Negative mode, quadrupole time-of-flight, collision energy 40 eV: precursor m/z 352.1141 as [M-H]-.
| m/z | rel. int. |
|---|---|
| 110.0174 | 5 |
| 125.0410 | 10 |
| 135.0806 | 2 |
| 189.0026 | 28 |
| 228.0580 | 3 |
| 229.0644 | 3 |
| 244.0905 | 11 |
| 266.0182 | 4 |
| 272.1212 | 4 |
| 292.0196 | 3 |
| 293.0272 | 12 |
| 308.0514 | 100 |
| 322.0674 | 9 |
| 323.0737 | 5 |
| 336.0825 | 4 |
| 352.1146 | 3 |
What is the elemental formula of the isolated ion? C16H19FN3O3S-. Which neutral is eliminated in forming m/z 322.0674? C2H6. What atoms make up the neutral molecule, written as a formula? C16H20FN3O3S. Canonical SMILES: CCN(CC)c1ccc(NS(=O)(=O)c2ccc(F)c(OC)c2)cn1.
